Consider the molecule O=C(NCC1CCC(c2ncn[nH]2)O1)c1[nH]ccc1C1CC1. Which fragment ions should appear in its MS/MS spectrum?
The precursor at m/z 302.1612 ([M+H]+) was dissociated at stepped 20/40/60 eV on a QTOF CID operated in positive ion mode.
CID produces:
106.0655(168)
108.0560(112)
134.0695(201)
151.0983(63)
152.0823(262)
169.1091(1000)
195.0885(100)
302.1618(93)
CCS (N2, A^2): 172.1
